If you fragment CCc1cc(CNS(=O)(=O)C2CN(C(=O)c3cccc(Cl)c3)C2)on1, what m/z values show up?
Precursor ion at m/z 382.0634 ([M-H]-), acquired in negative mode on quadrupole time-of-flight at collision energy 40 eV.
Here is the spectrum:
strong (>30%): 110.9999 154.0064 194.0378
medium (5-30%): 82.0293 109.0528 123.0569 180.0216 189.0340 209.0490 257.9999
weak (<5%): 153.0110 160.0077
